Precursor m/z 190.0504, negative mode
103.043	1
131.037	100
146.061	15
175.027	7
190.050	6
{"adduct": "[M-H]-", "formula": "C10H9NO3", "fragments": "175.027 C9H5NO3-; 146.061 C9H8NO-; 131.037 C8H5NO-", "neutral_losses": "CH3 (a methyl radical) to 175.027; CO2 (carbon dioxide) to 146.061", "smiles": "COc1ccc2[nH]cc(C(=O)O)c2c1", "instrument": "Orbitrap ID-X, MSn scans merged into one pseudo-MS2", "collision_energy": "stepped or merged NCE 20/30/40/60"}
